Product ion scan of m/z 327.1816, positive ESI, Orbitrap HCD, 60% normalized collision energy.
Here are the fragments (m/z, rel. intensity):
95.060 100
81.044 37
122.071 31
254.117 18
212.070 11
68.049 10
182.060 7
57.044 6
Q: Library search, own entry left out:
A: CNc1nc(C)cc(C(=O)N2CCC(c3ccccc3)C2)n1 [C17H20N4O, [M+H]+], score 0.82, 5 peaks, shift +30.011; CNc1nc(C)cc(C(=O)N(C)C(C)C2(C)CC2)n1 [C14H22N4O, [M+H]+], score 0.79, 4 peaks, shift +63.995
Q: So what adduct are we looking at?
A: [M+H]+
Q: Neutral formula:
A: C18H22N4O2
Q: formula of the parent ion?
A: C18H23N4O2+
Q: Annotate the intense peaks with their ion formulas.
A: 122.071 C6H8N3+, 95.060 C5H7N2+, 68.049 C4H6N+
Q: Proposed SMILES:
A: CNc1nc(C)cc(C(=O)N2CCCCc3c(OC)cccc32)n1
